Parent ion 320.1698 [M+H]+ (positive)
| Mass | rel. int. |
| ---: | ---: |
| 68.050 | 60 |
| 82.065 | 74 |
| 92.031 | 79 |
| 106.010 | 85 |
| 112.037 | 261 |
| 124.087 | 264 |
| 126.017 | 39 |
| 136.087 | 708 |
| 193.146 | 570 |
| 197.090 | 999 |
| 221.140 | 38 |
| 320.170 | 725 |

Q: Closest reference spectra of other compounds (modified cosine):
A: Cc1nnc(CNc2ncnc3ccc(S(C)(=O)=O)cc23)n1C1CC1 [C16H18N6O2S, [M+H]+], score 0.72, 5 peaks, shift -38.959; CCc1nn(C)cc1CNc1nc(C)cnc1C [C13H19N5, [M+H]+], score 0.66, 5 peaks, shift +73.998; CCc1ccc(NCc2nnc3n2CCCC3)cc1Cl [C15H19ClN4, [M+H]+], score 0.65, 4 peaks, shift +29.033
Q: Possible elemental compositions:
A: C13H20F3N5O (+1.7 ppm), C12H24F3NO5 (+5.8 ppm), C10H24F3N5OS (-8.9 ppm); 22 CHNOPSFCl formulas within 10 ppm
Q: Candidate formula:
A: C13H20F3N5O
Q: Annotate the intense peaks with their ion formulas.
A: 197.090 C7H12F3N2O+, 136.087 C7H10N3+, 124.087 C6H10N3+, 112.037 C3H5F3N+, 106.010 C3H2F2NO+
Q: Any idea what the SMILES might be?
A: CC(C(=O)NCC(F)(F)F)N(C)Cc1nnc(C2CC2)n1C
Q: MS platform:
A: Bruker timsTOF Pro 2
Q: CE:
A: stepped 20/40/60 eV
Q: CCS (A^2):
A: 171.8
